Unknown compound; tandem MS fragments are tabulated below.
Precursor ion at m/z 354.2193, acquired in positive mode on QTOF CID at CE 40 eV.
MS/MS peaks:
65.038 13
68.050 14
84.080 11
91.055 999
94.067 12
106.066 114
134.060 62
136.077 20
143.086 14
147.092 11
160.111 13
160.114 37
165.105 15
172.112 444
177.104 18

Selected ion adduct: [M+NH4]+. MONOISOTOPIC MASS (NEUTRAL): 336.1871. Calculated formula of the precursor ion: C18H32N3O2S+. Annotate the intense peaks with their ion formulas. 172.112 C12H14N+, 91.055 C7H7+. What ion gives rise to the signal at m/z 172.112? C12H14N+. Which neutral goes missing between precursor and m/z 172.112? C6H18N2O2S. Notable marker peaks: 91.055 = benzyl/tropylium. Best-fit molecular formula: C18H28N2O2S. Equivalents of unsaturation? 6. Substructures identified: amide, tertiary amine, benzene ring. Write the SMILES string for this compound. Cc1ccc(C)c(CC(=O)NCC(C)(C)N2CCS(=O)CC2)c1.
